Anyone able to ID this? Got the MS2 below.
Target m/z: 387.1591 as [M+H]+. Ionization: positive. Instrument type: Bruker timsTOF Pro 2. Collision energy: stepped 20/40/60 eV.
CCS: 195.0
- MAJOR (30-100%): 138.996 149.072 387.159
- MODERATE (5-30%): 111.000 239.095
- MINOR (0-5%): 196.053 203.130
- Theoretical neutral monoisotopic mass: 386.1510
- Ion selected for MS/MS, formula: C20H24ClN4O2+
- What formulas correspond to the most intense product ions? 239.095 C12H16ClN2O+; 138.996 C7H4ClO+; 111.000 C6H4Cl+
- Write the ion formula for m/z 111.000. C6H4Cl+
- If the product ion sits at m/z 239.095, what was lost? C8H8N2O
- From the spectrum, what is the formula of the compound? C20H23ClN4O2
- Which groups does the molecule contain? amide; benzene ring; pyrazole; aryl chloride
- Which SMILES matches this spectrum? O=C(c1ccc(Cl)cc1)N1CCCN(C(=O)c2[nH]nc3c2CCCC3)CC1
